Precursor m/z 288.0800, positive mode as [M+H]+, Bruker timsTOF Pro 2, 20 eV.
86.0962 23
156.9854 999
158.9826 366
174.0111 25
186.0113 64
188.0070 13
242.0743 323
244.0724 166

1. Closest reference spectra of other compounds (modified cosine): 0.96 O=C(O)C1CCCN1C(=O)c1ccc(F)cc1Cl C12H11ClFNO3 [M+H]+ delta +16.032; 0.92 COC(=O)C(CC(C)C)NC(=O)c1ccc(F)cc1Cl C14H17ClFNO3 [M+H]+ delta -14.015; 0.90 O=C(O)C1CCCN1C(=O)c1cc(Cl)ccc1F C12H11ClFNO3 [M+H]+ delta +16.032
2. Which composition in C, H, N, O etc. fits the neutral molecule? C13H15ClFNO3
3. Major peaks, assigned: 242.0743 C12H14ClFNO+, 186.0113 C8H6ClFNO+, 156.9854 C7H3ClFO+
4. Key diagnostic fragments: 86.0962 = leucine/isoleucine immonium
5. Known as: (2R)-2-[(2-chloro-6-fluorophenyl)formamido]-4-methylpentanoic acid
6. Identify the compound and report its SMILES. c1(F)cccc(Cl)c1C(=O)NC(CC(C)C)C(=O)O
